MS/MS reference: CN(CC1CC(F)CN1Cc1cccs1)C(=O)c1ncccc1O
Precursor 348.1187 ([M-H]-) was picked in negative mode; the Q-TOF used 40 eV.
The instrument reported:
- mz:94.030 ab:17 C5H4NO-
- mz:97.011 ab:6 C5H5S-
- mz:107.038 ab:51 C6H5NO-
- mz:135.059 ab:3
- mz:150.040 ab:2
- mz:151.052 ab:100 C7H7N2O2-
- mz:158.083 ab:3 C10H10N2-
- mz:164.060 ab:3 C8H8N2O2-
- mz:191.084 ab:4 C10H11N2O2-
- mz:295.077 ab:2
- mz:328.113 ab:28 C17H18N3O2S-
